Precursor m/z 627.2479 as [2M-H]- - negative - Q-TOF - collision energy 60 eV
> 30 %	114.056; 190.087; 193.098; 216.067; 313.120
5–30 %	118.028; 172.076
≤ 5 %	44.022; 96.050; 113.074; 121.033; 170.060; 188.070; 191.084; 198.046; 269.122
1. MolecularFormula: C17H18N2O4
2. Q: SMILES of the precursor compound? C1(C(=O)NCc2ccoc2)CCCN1C(=O)c1ccccc1O
